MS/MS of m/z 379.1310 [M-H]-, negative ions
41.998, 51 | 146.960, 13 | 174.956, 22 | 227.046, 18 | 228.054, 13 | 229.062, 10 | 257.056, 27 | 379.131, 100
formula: C21H20N2O5
precursor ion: C21H19N2O5-
smiles: CC1=C(C(=O)OCCc2ccccc2)C(c2ccc3c(c2)OCO3)NC(=O)N1
name: 2-phenylethyl 4-(1,3-benzodioxol-5-yl)-6-methyl-2-oxo-1,2,3,4-tetrahydropyrimidine-5-carboxylate
instrument: Orbitrap ID-X
collision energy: NCE 20/30/60 merged
